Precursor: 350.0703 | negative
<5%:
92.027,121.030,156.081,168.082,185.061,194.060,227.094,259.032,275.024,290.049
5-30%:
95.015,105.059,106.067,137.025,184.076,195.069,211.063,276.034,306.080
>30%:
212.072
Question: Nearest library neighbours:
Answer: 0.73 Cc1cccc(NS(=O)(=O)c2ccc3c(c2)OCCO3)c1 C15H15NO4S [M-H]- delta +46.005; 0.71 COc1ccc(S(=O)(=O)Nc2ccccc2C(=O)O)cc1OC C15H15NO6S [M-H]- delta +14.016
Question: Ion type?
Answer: [M-H]-
Question: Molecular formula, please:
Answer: C16H17NO6S
Question: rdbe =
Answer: 9
Question: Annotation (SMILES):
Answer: COc1ccc(OC)c(S(=O)(=O)Nc2ccc(C)cc2C(=O)O)c1
Question: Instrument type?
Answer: Bruker timsTOF Pro 2
Question: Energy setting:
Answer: 40 eV
Question: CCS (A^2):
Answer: 176.3
